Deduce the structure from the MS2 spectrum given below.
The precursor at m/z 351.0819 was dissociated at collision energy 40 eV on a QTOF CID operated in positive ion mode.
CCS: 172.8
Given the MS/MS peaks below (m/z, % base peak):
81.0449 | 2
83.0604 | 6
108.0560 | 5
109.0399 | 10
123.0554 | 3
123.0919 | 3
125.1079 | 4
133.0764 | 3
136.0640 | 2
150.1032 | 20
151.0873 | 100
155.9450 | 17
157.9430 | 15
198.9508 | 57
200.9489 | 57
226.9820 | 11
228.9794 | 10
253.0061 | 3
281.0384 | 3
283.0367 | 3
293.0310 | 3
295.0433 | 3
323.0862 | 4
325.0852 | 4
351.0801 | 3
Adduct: [M+H]+
Formula: C15H19BrN4O
Smiles: CCN(C(=O)c1cc(C(C)C)nn1C)c1ccc(Br)cn1
Name: N-(5-bromopyridin-2-yl)-N-ethyl-1-methyl-3-(propan-2-yl)-1H-pyrazole-5-carboxamide
